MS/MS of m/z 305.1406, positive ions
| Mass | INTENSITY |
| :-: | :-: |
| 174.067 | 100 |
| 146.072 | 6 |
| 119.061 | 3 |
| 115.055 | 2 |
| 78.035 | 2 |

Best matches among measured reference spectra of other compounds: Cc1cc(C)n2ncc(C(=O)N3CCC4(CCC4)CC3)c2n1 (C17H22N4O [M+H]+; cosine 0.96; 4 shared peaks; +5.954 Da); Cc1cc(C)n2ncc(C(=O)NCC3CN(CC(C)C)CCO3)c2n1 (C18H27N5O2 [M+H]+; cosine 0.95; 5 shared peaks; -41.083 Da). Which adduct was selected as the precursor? [M+H]+. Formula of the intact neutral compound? C18H16N4O. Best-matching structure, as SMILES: C#Cc1cccc(CNC(=O)c2cnn3c(C)cc(C)nc23)c1. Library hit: N-[(3-ethynylphenyl)methyl]-5,7-dimethylpyrazolo[1,5-a]pyrimidine-3-carboxamide. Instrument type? Bruker timsTOF Pro 2. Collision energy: stepped 20/40/60 eV. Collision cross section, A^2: 178.0.
